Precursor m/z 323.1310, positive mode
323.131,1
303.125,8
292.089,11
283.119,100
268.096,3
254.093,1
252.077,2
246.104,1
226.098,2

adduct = [M+H]+
candidate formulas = C15H16F2N4O2 (-1.3 ppm), C7H18ClF3N8O (-2.2 ppm), C12H23ClN4O2S (+2.2 ppm), C18H23FS2 (+3.7 ppm), C10H19F5N4S (-4.1 ppm); 28 CHNOPSFCl formulas within 5 ppm
formula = C15H16F2N4O2
fragments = 303.125 C15H16FN4O2+; 292.089 C14H12F2N3O2+; 283.119 C15H15N4O2+
smiles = CNC(=O)c1ccc(C)c(NC(=O)c2cn(C)nc2C(F)F)c1
instrument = Orbitrap ID-X
collision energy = NCE 20%
